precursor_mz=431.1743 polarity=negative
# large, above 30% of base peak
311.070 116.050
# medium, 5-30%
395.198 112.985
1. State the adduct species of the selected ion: [M+Cl]-
2. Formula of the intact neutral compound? C23H28N2O4
3. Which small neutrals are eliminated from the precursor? ClH (hydrogen chloride) to 395.198
4. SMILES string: CC(Oc1ccccc1OC)C(=O)Nc1cccc(C(=O)N2CCC(C)CC2)c1
5. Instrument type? Orbitrap ID-X, MSn scans merged into one pseudo-MS2
6. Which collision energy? merged NCE 15/20/40/60
